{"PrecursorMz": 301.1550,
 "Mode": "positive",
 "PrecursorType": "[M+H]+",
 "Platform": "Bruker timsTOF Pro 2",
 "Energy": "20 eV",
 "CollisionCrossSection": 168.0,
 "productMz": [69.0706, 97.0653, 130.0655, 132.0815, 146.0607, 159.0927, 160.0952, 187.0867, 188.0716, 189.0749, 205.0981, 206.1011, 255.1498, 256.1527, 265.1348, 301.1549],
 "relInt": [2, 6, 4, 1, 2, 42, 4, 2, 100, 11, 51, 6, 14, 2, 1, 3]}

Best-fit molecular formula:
C17H20N2O3
Does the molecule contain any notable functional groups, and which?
carboxylic acid; amide; benzene ring; indole
Connectivity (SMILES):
O=C(NC(Cc1c[nH]c2ccccc12)C(=O)O)C1CCCC1
